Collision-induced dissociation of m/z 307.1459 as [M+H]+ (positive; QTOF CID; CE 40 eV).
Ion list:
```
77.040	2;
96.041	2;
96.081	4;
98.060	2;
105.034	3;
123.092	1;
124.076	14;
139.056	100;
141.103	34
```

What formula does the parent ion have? C16H20FN2O3+. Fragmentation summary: 141.103 C7H13N2O+, 139.056 C8H8FO+, 124.076 C7H10NO+, 105.034 C7H5O+, 96.081 C6H10N+. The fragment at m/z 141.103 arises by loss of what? C9H7FO2. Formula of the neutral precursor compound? C16H19FN2O3. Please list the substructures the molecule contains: amide, lactam, methoxy, benzene ring, piperidine, aryl fluoride. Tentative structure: COc1ccc(CC(=O)N2CCCC3C(=O)NCC32)cc1F.
